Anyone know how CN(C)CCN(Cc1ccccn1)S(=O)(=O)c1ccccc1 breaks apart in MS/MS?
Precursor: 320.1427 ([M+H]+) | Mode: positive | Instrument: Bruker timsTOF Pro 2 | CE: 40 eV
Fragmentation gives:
+++ [above 30% of base peak] | 133.077
++ [5-30%] | 72.081 92.050 106.066 119.061 121.076 135.092 275.086
+ [below 5%] | 107.073
Collision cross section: 168.8
